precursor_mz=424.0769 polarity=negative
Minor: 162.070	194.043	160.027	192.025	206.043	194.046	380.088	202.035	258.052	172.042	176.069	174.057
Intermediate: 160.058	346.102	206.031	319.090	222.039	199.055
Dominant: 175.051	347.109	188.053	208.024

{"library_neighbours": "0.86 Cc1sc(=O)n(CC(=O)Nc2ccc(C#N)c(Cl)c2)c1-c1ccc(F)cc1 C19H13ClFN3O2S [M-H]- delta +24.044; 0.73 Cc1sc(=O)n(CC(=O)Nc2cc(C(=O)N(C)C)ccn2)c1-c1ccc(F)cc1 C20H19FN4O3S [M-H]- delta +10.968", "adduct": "[M-H]-", "candidate_formulas": "C21H16FN3O4S (-0.9 ppm), C20H17ClN5O2P (+7.9 ppm), C16H22ClFNO7P (+8.3 ppm); 244 CHNOPSFCl formulas within 10 ppm", "formula": "C21H16FN3O4S", "fragments": "208.024 C10H7FNOS-; 188.053 C11H10NS-; 175.051 C9H7N2O2-", "smiles": "Cc1sc(=O)n(CC(=O)Nc2ccc3c(c2)C(=O)N(C)C3=O)c1-c1ccc(F)cc1", "instrument": "Bruker timsTOF Pro 2", "collision_energy": "40 eV", "ccs": "199.5"}
